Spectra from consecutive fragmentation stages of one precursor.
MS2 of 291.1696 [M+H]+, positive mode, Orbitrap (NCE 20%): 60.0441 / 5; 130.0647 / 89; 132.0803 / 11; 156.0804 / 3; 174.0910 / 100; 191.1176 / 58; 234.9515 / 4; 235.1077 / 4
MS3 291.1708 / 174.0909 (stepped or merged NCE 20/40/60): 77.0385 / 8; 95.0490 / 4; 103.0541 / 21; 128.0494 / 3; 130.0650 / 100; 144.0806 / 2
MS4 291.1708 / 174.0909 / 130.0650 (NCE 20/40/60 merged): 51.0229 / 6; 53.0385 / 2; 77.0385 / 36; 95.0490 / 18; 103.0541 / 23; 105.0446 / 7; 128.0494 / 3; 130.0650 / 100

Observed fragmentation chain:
C16H23N2O3+, minus C5H11NO2 gives C11H12NO+, minus C2H4O gives C9H8N+
Question: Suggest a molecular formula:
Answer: C16H22N2O3
Question: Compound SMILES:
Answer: [nH]1cc(CC(CO)NC(=O)OC(C)(C)C)c2ccccc12
Question: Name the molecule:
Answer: Boc-d-tryptophanol
